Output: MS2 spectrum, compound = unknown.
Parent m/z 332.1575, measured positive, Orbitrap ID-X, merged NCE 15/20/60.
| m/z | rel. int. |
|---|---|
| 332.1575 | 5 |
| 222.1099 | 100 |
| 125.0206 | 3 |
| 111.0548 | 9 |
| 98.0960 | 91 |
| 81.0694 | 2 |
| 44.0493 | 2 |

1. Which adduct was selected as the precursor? [M+H]+
2. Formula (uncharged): C15H20F3N3O2
3. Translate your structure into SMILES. Cc1ccc(OCC2CCN(C(=O)CCC(F)(F)F)CC2)nn1
